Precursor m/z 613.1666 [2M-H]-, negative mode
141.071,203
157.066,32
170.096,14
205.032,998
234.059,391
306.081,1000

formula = C15H17NO4S
fragments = 306.081 C15H16NO4S-; 234.059 C12H12NO2S-
smiles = Cc1ccc2cc(S(=O)(=O)N(C)C(C)C(=O)O)ccc2c1
instrument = Bruker timsTOF Pro 2
collision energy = stepped 20/40/60 eV
